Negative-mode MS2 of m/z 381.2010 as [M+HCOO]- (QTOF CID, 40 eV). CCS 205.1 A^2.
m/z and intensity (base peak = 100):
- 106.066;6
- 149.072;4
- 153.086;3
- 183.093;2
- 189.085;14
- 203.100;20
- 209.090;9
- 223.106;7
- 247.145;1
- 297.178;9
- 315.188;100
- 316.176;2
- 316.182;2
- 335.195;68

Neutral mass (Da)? 336.2025
Determine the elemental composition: C16H27F3N2O2
What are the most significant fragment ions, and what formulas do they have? 335.195 C16H26F3N2O2-, 315.188 C16H25F2N2O2-, 297.178 C16H23F2N2O-, 223.106 C9H14F3N2O-, 203.100 C9H13F2N2O-, 189.085 C8H11F2N2O-, 149.072 C8H9N2O-, 106.066 C7H8N-
Structure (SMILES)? O=C(NCC1(O)CCCCCC1)C1CCN(CC(F)(F)F)CC1
